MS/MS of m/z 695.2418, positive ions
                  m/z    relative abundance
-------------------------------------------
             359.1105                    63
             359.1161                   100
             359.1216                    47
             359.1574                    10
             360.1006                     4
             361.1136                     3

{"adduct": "[2M+Na]+", "neutral_mass": "336.1256", "formula": "C15H20N4O3S", "precursor_ion": "C30H40N8NaO6S2+", "instrument": "Bruker timsTOF Pro 2", "collision_energy": "60 eV", "ccs": "250.9"}
